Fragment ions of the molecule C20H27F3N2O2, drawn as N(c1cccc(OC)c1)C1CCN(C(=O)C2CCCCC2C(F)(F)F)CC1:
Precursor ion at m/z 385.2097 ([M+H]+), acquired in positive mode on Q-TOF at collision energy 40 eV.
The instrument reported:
262.141:323[C13H19F3NO+] 242.136:205[C13H18F2NO+] 208.095:40[C9H13F3NO+] 188.088:87[C9H12F2NO+] 179.068:89[C8H10F3O+] 151.073:642[C7H10F3+] 136.076:81[C8H10NO+] 131.067:635[C7H9F2+] 124.076:165[C7H10NO+] 111.061:152[C7H8F+] 109.047:37 84.081:1000[C5H10N+] 67.054:22[C5H7+]
Collision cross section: 187.1
